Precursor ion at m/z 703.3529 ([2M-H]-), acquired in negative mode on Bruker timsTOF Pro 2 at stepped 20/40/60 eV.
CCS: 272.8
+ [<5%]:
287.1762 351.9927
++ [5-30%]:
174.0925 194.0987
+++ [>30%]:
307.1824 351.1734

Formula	C18H25FN2O4
Fragments	307.1824 C17H24FN2O2-, 194.0987 C11H13FNO-, 174.0925 C11H12NO-
Groups	carboxylic acid, amide, benzene ring, aryl fluoride
Smiles	c1c(C(=O)NC(C(=O)O)C(C)CC)ccc(NC(=O)CC(C)C)c1F
